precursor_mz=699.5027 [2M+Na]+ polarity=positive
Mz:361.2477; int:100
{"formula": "C19H34N2O3", "rdbe": "4", "instrument": "Bruker timsTOF Pro 2", "collision_energy": "20/40/60 eV combined", "ccs": "268.2"}
